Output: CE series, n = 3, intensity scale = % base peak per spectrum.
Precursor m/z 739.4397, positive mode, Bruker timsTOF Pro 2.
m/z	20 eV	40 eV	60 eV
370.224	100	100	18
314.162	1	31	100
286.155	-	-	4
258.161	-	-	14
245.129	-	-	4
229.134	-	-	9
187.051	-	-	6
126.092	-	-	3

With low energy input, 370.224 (C20H28N5O2+) is the prominent product ion; with high energy input, 314.162 (C16H20N5O2+) is.
{"adduct": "[2M+H]+", "fragments": "370.224 C20H28N5O2+, 314.162 C16H20N5O2+", "formula": "C20H27N5O2", "smiles": "C(C)(C)(C)n1cc(C(=O)Nc2ccc(C(=O)N3CCCCCC3)cc2)nn1"}
